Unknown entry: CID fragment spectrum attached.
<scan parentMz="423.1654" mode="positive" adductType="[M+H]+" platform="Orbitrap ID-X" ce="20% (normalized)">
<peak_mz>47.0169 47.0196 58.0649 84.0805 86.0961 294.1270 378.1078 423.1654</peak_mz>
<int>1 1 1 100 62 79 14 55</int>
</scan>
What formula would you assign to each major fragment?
378.1078 C18H18F2N3O2S+, 294.1270 C14H20N3O2S+, 86.0961 C5H12N+, 84.0805 C5H10N+
What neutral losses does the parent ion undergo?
C2H7N (dimethylamine or ethylamine) to 378.1078
Which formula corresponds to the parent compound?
C20H24F2N4O2S
How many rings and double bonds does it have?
10
Q: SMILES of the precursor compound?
CN(C)CCCn1c2c(c(SCC(=O)Nc3ccc(F)cc3F)nc1=O)CCC2
